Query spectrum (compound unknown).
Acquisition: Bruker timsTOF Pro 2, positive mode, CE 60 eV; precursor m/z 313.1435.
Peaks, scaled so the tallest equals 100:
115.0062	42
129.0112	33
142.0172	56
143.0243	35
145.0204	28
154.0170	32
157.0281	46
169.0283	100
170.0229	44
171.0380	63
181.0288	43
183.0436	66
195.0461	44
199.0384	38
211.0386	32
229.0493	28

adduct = [M+H]+
neutral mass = 312.1353
precursor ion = C14H22ClN4O2+
fragments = 183.0436 C7H8ClN4+, 142.0172 C5H5ClN3+, 115.0062 C4H4ClN2+
formula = C14H21ClN4O2
rdbe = 6
groups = alcohol, aniline nitrogen, pyrrolidine, pyrimidine, aryl chloride
smiles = CC1CC(O)CN1c1ncc(Cl)c(N2CC(O)CC2C)n1
name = 1-[5-chloro-4-(4-hydroxy-2-methylpyrrolidin-1-yl)pyrimidin-2-yl]-5-methylpyrrolidin-3-ol
